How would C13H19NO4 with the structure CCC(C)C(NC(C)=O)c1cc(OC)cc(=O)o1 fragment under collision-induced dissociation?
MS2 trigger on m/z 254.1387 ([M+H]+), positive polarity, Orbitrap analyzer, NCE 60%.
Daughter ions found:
Dominant (over 30%): 69.0332 [C4H5O+]; 86.0962 [C5H12N+]; 110.0599 [C6H8NO+]; 125.0231 [C6H5O3+]; 127.0388 [C6H7O3+] | Intermediate (5 to 30%): 91.0540; 111.0439 [C6H7O2+]; 155.0576 [C7H9NO3+]
